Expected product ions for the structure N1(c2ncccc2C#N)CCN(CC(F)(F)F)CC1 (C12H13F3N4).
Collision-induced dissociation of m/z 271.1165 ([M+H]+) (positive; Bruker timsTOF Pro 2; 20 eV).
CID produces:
126.053 (14, C4H7F3N+), 146.072 (100, C8H8N3+), 172.087 (3, C10H10N3+), 271.117 (52, C12H14F3N4+)
CCS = 156.7
